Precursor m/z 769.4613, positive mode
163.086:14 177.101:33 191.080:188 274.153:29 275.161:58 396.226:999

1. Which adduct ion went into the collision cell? [2M+Na]+
2. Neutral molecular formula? C21H31N3O3
3. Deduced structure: Cc1cccc(C)c1OC1CCN(C(=O)NC(C)CN2CCCC2=O)CC1
4. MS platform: Bruker timsTOF Pro 2
5. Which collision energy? 60 eV
6. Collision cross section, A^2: 285.6
